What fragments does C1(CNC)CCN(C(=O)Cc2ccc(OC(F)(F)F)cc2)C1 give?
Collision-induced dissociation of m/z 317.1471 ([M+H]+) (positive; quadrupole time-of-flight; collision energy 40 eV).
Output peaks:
Big peaks [30-100%]: 84.081	175.037 | Mid-size peaks [5-30%]: 115.123 | Small peaks [0-5%]: 109.045	317.148
